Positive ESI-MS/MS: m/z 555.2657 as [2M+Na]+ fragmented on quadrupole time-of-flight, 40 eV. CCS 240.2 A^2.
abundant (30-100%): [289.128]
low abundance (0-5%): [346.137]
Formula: C12H18N4O3
Rdbe: 6
